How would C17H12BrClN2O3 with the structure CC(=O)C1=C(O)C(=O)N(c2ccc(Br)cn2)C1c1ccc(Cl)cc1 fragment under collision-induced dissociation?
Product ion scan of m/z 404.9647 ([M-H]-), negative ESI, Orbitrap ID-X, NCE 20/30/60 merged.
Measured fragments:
{"MZ": [404.9624,362.9519,232.9994,230.0264,207.0202,205.0046,189.0098,179.0256,170.9550,165.0100,164.0022,161.0152,137.0153,111.0078,83.0131,78.9181,68.9975],
 "ab": [63,2,100,5,14,10,10,27,30,15,8,16,4,3,29,29,2]}
